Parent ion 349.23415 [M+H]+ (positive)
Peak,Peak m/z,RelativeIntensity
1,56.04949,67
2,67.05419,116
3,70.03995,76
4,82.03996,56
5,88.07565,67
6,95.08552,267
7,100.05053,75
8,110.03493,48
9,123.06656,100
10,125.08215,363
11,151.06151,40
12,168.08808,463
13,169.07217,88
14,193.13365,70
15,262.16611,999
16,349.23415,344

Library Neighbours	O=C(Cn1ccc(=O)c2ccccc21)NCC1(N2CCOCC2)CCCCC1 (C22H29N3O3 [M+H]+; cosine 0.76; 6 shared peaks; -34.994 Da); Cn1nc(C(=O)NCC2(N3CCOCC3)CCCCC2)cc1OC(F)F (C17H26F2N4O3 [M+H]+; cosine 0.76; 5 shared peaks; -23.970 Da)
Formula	C17H28N6O2
Smiles	O=C(NCC1(N2CCOCC2)CCCCC1)N1CCn2cnnc2C1
Instrument	Orbitrap ID-X, MSn scans merged into one pseudo-MS2
Collision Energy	merged NCE 20/30/40/60
